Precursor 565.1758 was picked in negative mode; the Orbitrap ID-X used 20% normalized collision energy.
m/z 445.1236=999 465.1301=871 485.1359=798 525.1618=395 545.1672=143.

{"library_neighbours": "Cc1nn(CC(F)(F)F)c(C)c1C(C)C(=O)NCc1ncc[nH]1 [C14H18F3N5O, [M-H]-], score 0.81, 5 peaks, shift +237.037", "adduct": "[M-H]-", "formula": "C27H25F3N8OS", "fragments": "545.1672 C27H23F2N8OS-, 525.1618 C27H22FN8OS-", "smiles": "N#Cc1cc2cc(CN3CCC(Nc4ncnc5sc(CC(F)(F)F)cc45)CC3)c(O)cc2n1Cc1cn[nH]c1"}
